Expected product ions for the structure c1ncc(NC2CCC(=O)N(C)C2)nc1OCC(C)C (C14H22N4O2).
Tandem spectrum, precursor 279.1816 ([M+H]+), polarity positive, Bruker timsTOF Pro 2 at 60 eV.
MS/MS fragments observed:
80.0496(13) C5H6N+
81.0448(23) C4H5N2+
82.0652(16) C5H8N+
95.0609(52) C5H7N2+
109.0764(14) C6H9N2+
120.0563(15) C6H6N3+
121.0639(23)
122.0718(45) C6H8N3+
123.0922(13) C7H11N2+
124.0511(17) C5H6N3O+
134.0719(100) C7H8N3+
150.0662(14) C7H8N3O+
